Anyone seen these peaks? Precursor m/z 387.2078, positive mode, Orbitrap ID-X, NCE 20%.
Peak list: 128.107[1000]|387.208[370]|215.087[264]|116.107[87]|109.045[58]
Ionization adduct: [M+H]+. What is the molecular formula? C22H27FN2O3. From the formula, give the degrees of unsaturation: 10. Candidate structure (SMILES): CC(C)(C(=O)NCc1ccc(OCc2cccc(F)c2)cc1)N1CCOCC1.
